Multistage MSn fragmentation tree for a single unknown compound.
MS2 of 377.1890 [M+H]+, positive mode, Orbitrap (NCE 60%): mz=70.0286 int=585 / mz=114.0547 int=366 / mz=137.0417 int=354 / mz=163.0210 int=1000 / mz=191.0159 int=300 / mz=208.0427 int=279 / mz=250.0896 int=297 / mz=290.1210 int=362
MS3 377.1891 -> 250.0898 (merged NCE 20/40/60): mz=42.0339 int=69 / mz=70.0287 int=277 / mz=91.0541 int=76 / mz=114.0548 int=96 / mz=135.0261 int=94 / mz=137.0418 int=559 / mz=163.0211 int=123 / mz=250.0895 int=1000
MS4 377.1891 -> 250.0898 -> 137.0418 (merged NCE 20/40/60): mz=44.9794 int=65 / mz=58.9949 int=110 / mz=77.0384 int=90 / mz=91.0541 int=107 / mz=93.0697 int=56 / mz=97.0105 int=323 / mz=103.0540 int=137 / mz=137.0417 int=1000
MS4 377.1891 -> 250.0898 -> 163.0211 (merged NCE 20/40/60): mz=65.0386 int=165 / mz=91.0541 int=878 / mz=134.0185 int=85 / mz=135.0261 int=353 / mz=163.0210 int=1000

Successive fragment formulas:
C20H29N2O3S+ -(C7H13NO)-> C13H16NO2S+ -(C5H7NO2)-> C8H9S+
C20H29N2O3S+ -(C7H13NO)-> C13H16NO2S+ -(C4H9NO)-> C9H7OS+
- Give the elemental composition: C20H28N2O3S
- What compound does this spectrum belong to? N-CYCLOHEXYL-2-(MORPHOLINE-4-CARBONYL)-4,5,6,7-TETRAHYDRO-1-BENZOTHIOPHENE-5-CARBOXAMIDE
- Structural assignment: O=C(NC1CCCCC1)C1CCc2sc(C(=O)N3CCOCC3)cc2C1
